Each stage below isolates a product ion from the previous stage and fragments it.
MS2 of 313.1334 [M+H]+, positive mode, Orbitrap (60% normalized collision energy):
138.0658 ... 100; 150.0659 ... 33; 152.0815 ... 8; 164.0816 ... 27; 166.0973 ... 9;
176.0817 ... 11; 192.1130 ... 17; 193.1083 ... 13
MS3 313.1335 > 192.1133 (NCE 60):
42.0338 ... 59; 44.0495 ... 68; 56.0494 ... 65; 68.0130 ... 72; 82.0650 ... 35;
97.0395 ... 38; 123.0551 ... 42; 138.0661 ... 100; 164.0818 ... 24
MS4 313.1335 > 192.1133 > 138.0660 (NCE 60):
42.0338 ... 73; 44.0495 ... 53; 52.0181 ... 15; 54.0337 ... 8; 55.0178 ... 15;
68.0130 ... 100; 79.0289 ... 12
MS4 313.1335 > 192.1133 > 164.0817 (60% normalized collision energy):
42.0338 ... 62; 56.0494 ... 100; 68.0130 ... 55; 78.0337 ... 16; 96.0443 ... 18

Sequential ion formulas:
C13H21N4O3S+ -(C3H7NO2S)-> C10H14N3O+ -(C4H6)-> C6H8N3O+
C13H21N4O3S+ -(C3H7NO2S)-> C10H14N3O+ -(C2H4)-> C8H10N3O+
Question: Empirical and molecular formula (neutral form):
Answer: C13H20N4O3S
Question: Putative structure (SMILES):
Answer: COc1cc(N2CCC(NS(=O)(=O)C3CC3)CC2)ncn1
